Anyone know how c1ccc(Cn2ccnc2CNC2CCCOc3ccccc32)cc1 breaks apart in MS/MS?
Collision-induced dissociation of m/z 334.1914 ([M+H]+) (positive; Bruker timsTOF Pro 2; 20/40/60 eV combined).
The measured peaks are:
abundant (30-100%): 188.1188 [C11H14N3+],171.0922 [C11H11N2+],147.0810 [C10H11O+],91.0546 [C7H7+] | less abundant (5-30%): 334.1921 [C21H24N3O+],132.0572,119.0860 [C9H11+],107.0495 [C7H7O+] | low abundance (0-5%): 131.0494 [C9H7O+],129.0701 [C10H9+],117.0702 [C9H9+],77.0385 [C6H5+]
CCS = 175.9
